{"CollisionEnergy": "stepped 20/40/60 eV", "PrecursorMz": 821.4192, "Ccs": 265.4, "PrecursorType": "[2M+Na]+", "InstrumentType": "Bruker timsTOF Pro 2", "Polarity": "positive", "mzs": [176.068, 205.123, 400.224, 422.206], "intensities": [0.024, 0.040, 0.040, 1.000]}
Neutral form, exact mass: 399.2158
What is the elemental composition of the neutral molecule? C22H29N3O4
Compute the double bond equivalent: 10
Does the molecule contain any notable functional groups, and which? amide; methoxy; benzene ring; piperidine
Structure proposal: COc1ccc(C2(c3noc(C4CCCCN4C(C)=O)n3)CCCC2)cc1OC
